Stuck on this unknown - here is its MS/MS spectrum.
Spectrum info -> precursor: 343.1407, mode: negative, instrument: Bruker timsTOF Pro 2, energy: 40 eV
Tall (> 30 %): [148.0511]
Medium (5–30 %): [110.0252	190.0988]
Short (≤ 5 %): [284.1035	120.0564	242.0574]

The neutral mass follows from [M-H]- as 343.1407 + 1.0073 = 344.1480 Da.
Even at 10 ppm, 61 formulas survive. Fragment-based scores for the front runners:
C12H21ClN8O2 +1.1 ppm, 100%
C17H20N4O4 -1.4 ppm, 100%
C11H21N8O3P +1.6 ppm, 100%
C13H16N10O2 +6.4 ppm, 100%
Explained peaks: C17H20N4O4 ties C13H16N10O2. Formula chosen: C17H20N4O4 (-1.4 ppm, RDBE 10).
My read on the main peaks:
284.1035 C15H14N3O3-, loss of C2H5NO
190.0988 C10H12N3O-, loss of C7H7NO3
148.0511 C7H6N3O-, loss of C10H13NO3
120.0564 C6H6N3-, loss of C11H13NO4
110.0252 C5H4NO2-, loss of C12H15N3O2
The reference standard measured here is 2-(2,6-dioxopiperidin-4-yl)-N-[3-(furan-2-yl)-1-(propan-2-yl)-1H-pyrazol-5-yl]acetamide, C17H20N4O4, CC(C)n1nc(-c2ccco2)cc1NC(=O)CC1CC(=O)NC(=O)C1.
